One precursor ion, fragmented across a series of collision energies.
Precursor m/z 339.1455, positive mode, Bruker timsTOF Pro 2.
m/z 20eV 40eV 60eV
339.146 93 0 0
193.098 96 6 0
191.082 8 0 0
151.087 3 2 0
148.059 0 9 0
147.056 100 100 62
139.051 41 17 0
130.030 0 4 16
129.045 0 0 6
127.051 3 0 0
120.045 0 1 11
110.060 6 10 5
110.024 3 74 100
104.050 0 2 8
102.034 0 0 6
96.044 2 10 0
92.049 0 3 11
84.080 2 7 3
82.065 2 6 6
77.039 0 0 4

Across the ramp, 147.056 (C8H7N2O+) is the base peak at the low end and 110.024 (C5H4NO2+) at the high end.
- Anyone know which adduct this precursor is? [M+H]+
- For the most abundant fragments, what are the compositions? 193.098 C10H13N2O2+, 147.056 C8H7N2O+, 139.051 C6H7N2O2+, 130.030 C8H4NO+, 110.060 C6H8NO+, 110.024 C5H4NO2+, 96.044 C5H6NO+, 92.049 C6H6N+
- Proposed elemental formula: C18H18N4O3
- Write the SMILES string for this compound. Cc1cc(C(=O)N2CCC(n3cnc4ccccc4c3=O)CC2)no1
- Proposed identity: 3-[1-(5-methyl-1,2-oxazole-3-carbonyl)piperidin-4-yl]-3,4-dihydroquinazolin-4-one
